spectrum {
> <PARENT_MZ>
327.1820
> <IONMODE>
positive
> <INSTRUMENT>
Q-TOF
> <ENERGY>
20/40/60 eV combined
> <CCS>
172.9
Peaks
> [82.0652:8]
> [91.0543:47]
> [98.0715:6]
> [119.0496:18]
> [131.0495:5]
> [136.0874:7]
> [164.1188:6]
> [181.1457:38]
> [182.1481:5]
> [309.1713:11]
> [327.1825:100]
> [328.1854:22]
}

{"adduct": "[M+H]+", "neutral_mass": "326.1743", "formula": "C18H22N4O2", "fragments": "181.1457 C9H17N4+; 119.0496 C8H7O+; 91.0543 C7H7+", "diagnostic_ions": "91.0543 = benzyl/tropylium", "smiles": "CCn1cnnc1C1CCN(C(=O)C2Cc3ccccc3O2)CC1", "name": "1-(2,3-dihydro-1-benzofuran-2-carbonyl)-4-(4-ethyl-4H-1,2,4-triazol-3-yl)piperidine"}
